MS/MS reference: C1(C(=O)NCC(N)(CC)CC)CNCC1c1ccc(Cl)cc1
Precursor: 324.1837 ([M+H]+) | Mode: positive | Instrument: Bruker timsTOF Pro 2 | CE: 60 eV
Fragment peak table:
Less abundant (5 to 30%) | 151.0313 [C9H8Cl+]
Abundant (over 30%) | 115.0549 [C9H7+]; 116.0623 [C9H8+]; 125.0163 [C7H6Cl+]; 127.0551 [C10H7+]; 128.0626 [C10H8+]; 130.0662 [C9H8N+]; 144.0576
CCS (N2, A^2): 184.2
